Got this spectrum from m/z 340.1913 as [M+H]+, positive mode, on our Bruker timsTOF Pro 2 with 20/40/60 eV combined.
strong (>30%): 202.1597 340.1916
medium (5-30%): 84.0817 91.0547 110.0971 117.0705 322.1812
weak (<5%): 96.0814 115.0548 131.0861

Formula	C21H25NO3
Smiles	O=C(O)c1ccccc1OCCN1CCC(Cc2ccccc2)CC1
